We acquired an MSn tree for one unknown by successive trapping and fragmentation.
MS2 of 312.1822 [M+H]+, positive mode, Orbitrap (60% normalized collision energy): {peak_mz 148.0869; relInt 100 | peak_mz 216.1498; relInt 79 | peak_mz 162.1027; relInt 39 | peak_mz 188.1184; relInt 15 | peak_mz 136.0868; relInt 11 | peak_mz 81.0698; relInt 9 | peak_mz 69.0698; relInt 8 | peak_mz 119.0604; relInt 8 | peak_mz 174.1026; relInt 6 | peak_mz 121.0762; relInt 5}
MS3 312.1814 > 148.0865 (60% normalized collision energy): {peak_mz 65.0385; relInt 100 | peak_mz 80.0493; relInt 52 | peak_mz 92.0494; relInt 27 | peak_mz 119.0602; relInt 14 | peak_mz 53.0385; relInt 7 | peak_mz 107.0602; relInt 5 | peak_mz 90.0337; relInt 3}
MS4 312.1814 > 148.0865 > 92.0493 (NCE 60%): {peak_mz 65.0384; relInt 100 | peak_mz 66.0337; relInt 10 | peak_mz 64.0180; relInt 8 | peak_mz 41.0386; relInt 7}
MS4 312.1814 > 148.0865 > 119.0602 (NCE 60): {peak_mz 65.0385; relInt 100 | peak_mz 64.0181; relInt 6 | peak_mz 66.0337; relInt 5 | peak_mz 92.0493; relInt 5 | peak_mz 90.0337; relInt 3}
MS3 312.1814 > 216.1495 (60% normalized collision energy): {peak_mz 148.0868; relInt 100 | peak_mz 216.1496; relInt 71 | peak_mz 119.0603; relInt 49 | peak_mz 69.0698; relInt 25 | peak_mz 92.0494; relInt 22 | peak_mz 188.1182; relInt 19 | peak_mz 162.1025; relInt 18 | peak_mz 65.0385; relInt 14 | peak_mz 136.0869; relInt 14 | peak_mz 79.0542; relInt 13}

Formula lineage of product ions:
C17H22N5O+ -(C9H12N2O)-> C8H10N3+ -(C2H4N2)-> C6H6N+
C17H22N5O+ -(C9H12N2O)-> C8H10N3+ -(CH3N)-> C7H7N2+
C17H22N5O+ -(C4H4N2O)-> C13H18N3+
- Which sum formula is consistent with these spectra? C17H21N5O
- Identified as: 3-[(1-{5H,6H,7H-cyclopenta[d]pyrimidin-4-yl}piperidin-4-yl)methyl]-3,4-dihydropyrimidin-4-one
- Can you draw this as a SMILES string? O=c1ccncn1CC1CCN(c2ncnc3c2CCC3)CC1
